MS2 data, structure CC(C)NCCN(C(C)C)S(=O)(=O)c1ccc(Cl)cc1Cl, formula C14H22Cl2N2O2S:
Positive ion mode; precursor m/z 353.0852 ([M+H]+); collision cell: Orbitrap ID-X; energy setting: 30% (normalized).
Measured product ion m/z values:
mz,intensity,formula
86.0961,999,C5H12N+
251.9651,190,C8H8Cl2NO2S+
44.0493,131,C2H6N+
294.0123,92,C11H14Cl2NO2S+
353.0857,74,C14H23Cl2N2O2S+
208.9227,62,C6H3Cl2O2S+
311.0389,56,C11H17Cl2N2O2S+
268.9919,52,C8H11Cl2N2O2S+
72.0805,37,C4H10N+
